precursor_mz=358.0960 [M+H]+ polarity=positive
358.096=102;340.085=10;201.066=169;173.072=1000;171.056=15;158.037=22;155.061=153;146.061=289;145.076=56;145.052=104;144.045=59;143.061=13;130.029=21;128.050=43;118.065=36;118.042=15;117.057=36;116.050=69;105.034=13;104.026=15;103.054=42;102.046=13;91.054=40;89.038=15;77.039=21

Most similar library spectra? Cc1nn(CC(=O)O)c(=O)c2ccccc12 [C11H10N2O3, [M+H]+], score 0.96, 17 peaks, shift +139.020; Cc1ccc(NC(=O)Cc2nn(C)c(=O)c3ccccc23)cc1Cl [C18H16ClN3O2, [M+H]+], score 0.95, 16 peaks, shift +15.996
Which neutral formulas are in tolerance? C9H18F3NO10 (+1.2 ppm), C18H16ClN3O3 (+2.0 ppm), C21H12FN3O2 (-7.4 ppm), C9H19ClF3N3O6 (-7.6 ppm); 102 CHNOPSFCl formulas within 10 ppm
MolecularFormula: C18H16ClN3O3
Assigned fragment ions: 201.066 C11H9N2O2+, 173.072 C10H9N2O+, 155.061 C10H7N2+, 146.061 C9H8NO+, 116.050 C8H6N+
Characteristic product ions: 77.039 = phenyl
Any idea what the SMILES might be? COc1ccc(NC(=O)Cc2nn(C)c(=O)c3ccccc23)cc1Cl
Structure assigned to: N-(3-chloro-4-methoxyphenyl)-2-(3-methyl-4-oxo-3,4-dihydrophthalazin-1-yl)acetamide
MS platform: Bruker timsTOF Pro 2
Energy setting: 20/40/60 eV combined
Collision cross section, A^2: 184.7
